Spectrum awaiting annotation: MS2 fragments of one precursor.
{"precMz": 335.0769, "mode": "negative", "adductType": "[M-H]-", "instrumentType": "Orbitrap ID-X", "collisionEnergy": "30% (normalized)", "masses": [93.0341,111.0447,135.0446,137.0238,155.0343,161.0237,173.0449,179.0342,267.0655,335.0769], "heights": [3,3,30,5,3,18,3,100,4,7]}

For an [M-H]- ion, the uncharged species has mass 335.0769 + 1.0073 = 336.0842 Da.
How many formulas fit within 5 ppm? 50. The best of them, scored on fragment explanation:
C14H18F2O5S -0.4 ppm, 100%
C16H16O8 -1.0 ppm, 98%
C10H17N4O7P +2.1 ppm, 98%
Fragment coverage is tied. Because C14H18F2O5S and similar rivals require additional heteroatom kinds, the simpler C16H16O8 is chosen (-1.0 ppm; RDBE 9).
Explaining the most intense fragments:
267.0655 C16H11O4-, loss of H4O4
179.0342 C9H7O4-, loss of C7H8O4; caffeate
161.0237 C9H5O3-, loss of C7H10O5
137.0238 C7H5O3-, loss of C9H10O5
135.0446 C8H7O2-, loss of C8H8O6
111.0447 C6H7O2-, loss of C10H8O6
93.0341 C6H5O-, loss of C10H10O7
Interpreted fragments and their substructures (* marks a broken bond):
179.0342 *OC(=O)C=Cc1ccc(O)c(O)c1
161.0237 *C(=O)C=Cc1ccc(O)c(O)c1
135.0446 *C=Cc1ccc(O)c(O)c1
111.0447 *c1ccc(O)c(O)c1
Final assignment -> 5-O-Caffeoylshikimic acid, C16H16O8, O=C(C=Cc1ccc(O)c(O)c1)OC1CC(C(=O)O)=CC(O)C1O
What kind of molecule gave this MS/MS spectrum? Cinnamic acids and derivatives
